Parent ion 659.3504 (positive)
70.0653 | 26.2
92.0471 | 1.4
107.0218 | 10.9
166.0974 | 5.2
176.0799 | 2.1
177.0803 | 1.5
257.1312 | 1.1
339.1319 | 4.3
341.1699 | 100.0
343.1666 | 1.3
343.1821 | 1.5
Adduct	[2M+Na]+
Formula	C15H22N6O2
Smiles	Cc1nc(C2CCCN2C(=O)Nc2cnn(CC(C)C)c2)no1
Instrument	Bruker timsTOF Pro 2
Collision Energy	60 eV
Ccs	248.7
